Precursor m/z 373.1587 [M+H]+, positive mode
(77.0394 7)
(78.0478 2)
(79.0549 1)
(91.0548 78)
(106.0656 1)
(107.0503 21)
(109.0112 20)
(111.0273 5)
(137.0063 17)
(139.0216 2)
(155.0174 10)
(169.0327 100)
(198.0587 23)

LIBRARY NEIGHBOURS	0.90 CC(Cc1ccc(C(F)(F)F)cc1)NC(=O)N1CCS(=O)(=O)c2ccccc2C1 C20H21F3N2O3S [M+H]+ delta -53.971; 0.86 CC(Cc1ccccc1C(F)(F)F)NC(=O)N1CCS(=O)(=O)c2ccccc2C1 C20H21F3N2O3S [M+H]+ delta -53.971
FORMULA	C20H24N2O3S
DIAGNOSTIC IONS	91.0548 = benzyl/tropylium, 77.0394 = phenyl
SMILES	CC(CCc1ccccc1)NC(=O)N1CCS(=O)(=O)c2ccccc2C1
NAME	1,1-dioxo-N-(4-phenylbutan-2-yl)-2,3,4,5-tetrahydro-1lambda6,4-benzothiazepine-4-carboxamide
INSTRUMENT	Bruker timsTOF Pro 2
COLLISION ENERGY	60 eV
CCS	179.6
